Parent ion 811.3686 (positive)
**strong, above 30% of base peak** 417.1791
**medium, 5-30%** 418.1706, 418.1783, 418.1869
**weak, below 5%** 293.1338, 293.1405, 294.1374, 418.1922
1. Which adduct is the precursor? [2M+Na]+
2. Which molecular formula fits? C23H26N2O4
3. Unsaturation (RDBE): 12
4. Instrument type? Bruker timsTOF Pro 2
5. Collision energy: 40 eV
6. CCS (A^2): 271.3
